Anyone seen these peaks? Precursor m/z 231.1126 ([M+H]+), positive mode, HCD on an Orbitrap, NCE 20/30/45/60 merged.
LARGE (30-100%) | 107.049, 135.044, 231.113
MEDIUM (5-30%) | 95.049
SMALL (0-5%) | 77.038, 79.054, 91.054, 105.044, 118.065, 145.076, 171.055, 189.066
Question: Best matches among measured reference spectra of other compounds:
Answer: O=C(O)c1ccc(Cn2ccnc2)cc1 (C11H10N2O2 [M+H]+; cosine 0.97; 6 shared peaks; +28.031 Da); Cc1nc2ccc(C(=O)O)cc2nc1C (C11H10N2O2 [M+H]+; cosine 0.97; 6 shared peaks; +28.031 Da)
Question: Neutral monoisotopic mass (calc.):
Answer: 230.1055
Question: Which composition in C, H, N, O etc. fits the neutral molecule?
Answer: C13H14N2O2
Question: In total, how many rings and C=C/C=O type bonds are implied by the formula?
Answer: 8
Question: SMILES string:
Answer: Cc1cc(C)n(Cc2ccc(C(=O)O)cc2)n1
